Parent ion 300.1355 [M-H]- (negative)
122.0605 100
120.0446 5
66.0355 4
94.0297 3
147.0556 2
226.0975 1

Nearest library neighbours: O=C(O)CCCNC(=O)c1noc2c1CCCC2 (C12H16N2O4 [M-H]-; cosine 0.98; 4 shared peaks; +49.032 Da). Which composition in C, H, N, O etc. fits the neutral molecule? C16H19N3O3. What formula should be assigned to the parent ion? C16H18N3O3-. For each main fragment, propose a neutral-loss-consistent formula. 122.0605 C7H8NO-; 120.0446 C7H6NO-; 66.0355 C4H4N-. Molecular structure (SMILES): Cc1cc(C)c(C(=O)NCc2noc3c2CCCC3)c(=O)[nH]1. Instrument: Bruker timsTOF Pro 2. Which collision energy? 40 eV. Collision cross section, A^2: 175.0.
